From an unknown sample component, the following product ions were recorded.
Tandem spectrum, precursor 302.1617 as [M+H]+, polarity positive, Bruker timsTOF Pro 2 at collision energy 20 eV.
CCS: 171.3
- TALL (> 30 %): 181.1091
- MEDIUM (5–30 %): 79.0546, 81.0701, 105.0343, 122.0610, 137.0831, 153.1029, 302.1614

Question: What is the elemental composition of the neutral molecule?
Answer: C15H19N5O2
Question: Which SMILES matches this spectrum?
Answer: O=C(NC1(c2nnn(CCO)n2)CCCC1)c1ccccc1
